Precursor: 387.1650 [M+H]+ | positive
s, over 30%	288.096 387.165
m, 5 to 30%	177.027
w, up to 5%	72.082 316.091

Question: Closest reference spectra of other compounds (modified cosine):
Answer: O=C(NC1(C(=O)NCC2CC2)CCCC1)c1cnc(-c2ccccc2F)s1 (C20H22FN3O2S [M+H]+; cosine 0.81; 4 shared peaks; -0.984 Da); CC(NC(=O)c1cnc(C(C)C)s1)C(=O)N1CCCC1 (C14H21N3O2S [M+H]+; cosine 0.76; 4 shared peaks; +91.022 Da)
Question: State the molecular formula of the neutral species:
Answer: C17H21F3N4O3
Question: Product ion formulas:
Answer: 316.091 C13H13F3N3O3+, 288.096 C12H13F3N3O2+, 177.027 C6H4F3N2O+, 72.082 C4H10N+
Question: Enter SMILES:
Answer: Cn1nc(C(F)(F)F)cc1C(=O)N1C(C(=O)N2CCCC2)CC2OCCC21
Question: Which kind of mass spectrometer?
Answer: Bruker timsTOF Pro 2
Question: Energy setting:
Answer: 20 eV
Question: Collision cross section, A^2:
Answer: 186.1
